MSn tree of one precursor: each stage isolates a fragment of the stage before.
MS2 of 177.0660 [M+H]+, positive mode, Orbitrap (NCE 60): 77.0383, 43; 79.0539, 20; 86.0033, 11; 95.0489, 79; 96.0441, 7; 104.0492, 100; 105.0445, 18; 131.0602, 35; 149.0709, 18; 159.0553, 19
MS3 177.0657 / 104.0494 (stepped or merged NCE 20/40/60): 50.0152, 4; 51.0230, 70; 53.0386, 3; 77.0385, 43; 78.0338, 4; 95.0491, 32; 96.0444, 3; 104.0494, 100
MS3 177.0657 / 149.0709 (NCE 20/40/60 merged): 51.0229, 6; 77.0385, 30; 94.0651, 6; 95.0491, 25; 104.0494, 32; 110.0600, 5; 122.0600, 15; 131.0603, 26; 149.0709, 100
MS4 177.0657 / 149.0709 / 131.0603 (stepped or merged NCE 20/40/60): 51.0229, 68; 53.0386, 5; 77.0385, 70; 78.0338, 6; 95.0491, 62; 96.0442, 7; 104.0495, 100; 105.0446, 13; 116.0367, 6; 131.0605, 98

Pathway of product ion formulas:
C9H9N2O2+, minus CO gives C8H9N2O+, minus H2O gives C8H7N2+
Which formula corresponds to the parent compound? C9H8N2O2. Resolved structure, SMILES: n1cn2ccc(C)cc2c1C(=O)O.
